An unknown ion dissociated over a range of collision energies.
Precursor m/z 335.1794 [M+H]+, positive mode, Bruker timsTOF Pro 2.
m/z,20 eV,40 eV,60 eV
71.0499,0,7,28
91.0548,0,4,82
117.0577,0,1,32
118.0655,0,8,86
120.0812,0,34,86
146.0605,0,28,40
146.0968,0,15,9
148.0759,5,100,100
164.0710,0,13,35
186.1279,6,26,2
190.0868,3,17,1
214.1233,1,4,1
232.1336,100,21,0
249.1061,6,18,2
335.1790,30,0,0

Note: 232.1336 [C14H18NO2+] is the top peak at low CE, replaced by 148.0759 [C9H10NO+] once the energy is high.
What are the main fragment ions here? 249.1061 C13H17N2OS+, 232.1336 C14H18NO2+, 190.0868 C11H12NO2+, 186.1279 C13H16N+, 148.0759 C9H10NO+, 146.0968 C10H12N+, 146.0605 C9H8NO+, 120.0812 C8H10N+. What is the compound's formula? C18H26N2O2S. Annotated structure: Cc1ccc(C(=O)N2CCSCC2)cc1NCCC1CCCO1.
